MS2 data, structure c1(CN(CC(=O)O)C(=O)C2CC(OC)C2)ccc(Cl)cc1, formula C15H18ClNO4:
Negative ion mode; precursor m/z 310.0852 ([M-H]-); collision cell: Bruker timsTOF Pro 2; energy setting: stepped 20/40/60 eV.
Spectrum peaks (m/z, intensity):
Major, 30-100%: [125.0160 [C7H6Cl-] / 310.0850 [C15H17ClNO4-] / 127.0760 [C7H11O2-] / 266.0948 [C14H17ClNO2-]]
Moderate, 5-30%: [149.0161 / 198.0325 [C9H9ClNO2-] / 234.0693 [C13H13ClNO-] / 180.0220 [C9H7ClNO-]]
